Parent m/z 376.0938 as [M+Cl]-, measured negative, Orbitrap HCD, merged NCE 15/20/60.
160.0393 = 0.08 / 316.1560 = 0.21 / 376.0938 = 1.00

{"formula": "C17H18F3NO3", "smiles": "CC(O)(CNC(=O)CCc1ccc(C(F)(F)F)cc1)c1ccco1"}
